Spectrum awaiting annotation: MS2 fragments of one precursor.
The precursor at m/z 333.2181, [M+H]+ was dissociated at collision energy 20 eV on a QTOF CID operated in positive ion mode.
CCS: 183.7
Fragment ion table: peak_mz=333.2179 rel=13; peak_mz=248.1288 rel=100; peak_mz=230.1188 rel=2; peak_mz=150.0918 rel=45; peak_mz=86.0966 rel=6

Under [M+H]+, neutral M equals 333.2181 - 1.0073 = 332.2108 Da.
Filtering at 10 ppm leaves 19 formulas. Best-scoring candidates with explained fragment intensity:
C12H28N8OS +0.4 ppm, 100%
C19H28N2O3 +2.5 ppm, 100%
C13H29N6O2P +5.6 ppm, 100%
Tie-break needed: C19H28N2O3 = C12H28N8OS on fragment coverage. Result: C19H28N2O3 (+2.5 ppm, RDBE 7).
Breaking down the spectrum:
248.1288 C14H18NO3+, loss of piperidine (C5H11N)
150.0918 C9H12NO+, loss of C10H17NO2
86.0966 C5H12N+, loss of C14H17NO3
Which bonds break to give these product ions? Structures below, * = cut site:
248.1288 *C(CNC(=O)C1(O)CCC1)c1ccc(OC)cc1
150.0918 *NCC(*)c1ccc(OC)cc1
86.0966 *N1CCCCC1
The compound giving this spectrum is 1-hydroxy-N-[2-(4-methoxyphenyl)-2-(piperidin-1-yl)ethyl]cyclobutane-1-carboxamide, C19H28N2O3, SMILES c1cc(OC)ccc1C(CNC(=O)C1(O)CCC1)N1CCCCC1.
